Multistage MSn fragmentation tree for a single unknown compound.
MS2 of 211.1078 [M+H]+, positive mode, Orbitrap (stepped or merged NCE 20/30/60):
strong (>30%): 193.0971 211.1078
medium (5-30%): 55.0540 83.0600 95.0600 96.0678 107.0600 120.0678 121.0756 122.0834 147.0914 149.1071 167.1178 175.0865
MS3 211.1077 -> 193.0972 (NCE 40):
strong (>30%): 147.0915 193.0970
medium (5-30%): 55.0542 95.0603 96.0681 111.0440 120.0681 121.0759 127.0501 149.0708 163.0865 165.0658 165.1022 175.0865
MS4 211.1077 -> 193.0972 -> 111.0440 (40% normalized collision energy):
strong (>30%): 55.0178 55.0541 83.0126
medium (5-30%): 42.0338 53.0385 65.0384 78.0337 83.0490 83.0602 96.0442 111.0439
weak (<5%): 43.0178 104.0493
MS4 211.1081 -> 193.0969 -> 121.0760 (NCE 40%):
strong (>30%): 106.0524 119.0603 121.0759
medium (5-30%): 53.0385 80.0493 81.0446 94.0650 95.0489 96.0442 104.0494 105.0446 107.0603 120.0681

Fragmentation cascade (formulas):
C10H15N2O3+ -(H2O)-> C10H13N2O2+ -(C4H6N2)-> C6H7O2+
C10H15N2O3+ -(H2O)-> C10H13N2O2+ -(C3H4O2)-> C7H9N2+
- Which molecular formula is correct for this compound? C10H14N2O3
- Structural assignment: Cn1ccnc1C1OCCCC1C(=O)O
